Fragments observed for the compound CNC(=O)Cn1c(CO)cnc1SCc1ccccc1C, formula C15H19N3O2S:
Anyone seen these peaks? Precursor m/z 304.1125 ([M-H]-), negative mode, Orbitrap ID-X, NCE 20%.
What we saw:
1) 137.042; 1.00
2) 166.061; 0.17 (C7H8N3O2-)
3) 170.039; 0.42 (C6H8N3OS-)
4) 182.038; 0.28
5) 198.034; 0.10 (C7H8N3O2S-)
6) 200.049; 0.82
